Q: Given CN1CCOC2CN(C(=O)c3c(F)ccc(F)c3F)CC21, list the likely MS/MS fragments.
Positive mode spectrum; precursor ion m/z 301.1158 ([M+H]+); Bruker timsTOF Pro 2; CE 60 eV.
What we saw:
159.007	999
131.011	791
81.014	166
145.026	28
